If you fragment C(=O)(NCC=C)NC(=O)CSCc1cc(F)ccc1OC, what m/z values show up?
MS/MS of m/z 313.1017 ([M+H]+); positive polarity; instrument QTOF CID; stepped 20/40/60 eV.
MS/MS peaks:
mz,intensity,formula
83.030,12,C5H4F+
109.046,75,C7H6F+
111.061,6,C7H8F+
139.056,100,C8H8FO+
